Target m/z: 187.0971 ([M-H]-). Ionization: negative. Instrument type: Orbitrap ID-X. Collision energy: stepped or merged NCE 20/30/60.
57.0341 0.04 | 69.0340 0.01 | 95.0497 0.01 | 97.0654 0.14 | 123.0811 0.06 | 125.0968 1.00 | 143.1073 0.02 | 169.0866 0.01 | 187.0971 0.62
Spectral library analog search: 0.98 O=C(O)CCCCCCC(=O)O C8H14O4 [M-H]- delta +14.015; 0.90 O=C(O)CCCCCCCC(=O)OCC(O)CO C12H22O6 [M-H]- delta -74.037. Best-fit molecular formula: C9H16O4. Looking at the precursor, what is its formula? C9H15O4-. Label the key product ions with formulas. 125.0968 C8H13O-; 123.0811 C8H11O-; 97.0654 C6H9O-; 57.0341 C3H5O-. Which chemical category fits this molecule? Fatty acids and conjugates. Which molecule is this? azelaic acid. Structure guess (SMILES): O=C(O)CCCCCCCC(=O)O. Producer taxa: Homo sapiens, Fritillaria monantha, Fritillaria hupehensis.
